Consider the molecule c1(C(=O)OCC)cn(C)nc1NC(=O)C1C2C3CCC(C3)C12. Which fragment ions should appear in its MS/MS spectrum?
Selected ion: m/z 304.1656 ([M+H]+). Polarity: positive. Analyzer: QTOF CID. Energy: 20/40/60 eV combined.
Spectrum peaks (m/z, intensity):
77.0388	199
79.0545	825
91.0547	141
93.0706	20
105.0705	36
107.0864	189
115.0550	33
117.0705	83
124.0514	96
135.0814	999
166.0618	24
170.0932	183
258.1240	152
304.1660	225
